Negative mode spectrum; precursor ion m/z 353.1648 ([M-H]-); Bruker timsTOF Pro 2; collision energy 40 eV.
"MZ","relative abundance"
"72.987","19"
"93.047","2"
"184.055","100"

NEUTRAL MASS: 354.1726
CANDIDATE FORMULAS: C16H26N4O3S (-1.4 ppm), C9H20F6N8 (+1.6 ppm), C16H29ClF2N2S (+3.6 ppm), C12H28ClN6O2P (+5.9 ppm); 53 CHNOPSFCl formulas within 10 ppm
FORMULA: C16H26N4O3S
FRAGMENTS: 184.055 C7H10N3OS-
SMILES: C1CCCCCC1(O)CNC(=O)Nc1nnc(C2CCOCC2)s1
